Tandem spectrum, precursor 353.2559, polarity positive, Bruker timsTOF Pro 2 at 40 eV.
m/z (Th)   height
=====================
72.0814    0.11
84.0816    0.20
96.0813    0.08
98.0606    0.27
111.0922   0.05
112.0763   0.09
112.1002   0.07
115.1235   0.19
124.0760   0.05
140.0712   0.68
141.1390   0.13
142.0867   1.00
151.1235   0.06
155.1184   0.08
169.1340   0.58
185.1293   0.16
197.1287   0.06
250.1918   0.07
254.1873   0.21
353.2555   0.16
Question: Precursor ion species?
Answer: [M+H]+
Question: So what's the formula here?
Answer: C18H32N4O3
Question: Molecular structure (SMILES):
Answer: O=C(CN1CCCN(CC(O)CN2CCCC2=O)CC1)N1CCCC1
Question: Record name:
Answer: 1-(2-hydroxy-3-{4-[2-oxo-2-(pyrrolidin-1-yl)ethyl]-1,4-diazepan-1-yl}propyl)pyrrolidin-2-one
